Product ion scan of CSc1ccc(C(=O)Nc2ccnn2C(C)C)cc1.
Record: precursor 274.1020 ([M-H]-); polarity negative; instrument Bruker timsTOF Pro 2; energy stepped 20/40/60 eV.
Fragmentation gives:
>30%: 108.005 [C6H4S-] 274.102 [C14H16N3OS-] | 5-30%: 108.020 [C4H2N3O-] 108.057 [C5H6N3-] 109.012 [C6H5S-] 201.049 217.032 [C10H7N3OS-] 232.055 [C11H10N3OS-] 244.055 [C12H10N3OS-] 259.079 [C13H13N3OS-] | <5%: 81.034 174.026 189.036 215.065 216.024 [C10H6N3OS-]
CCS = 169.9
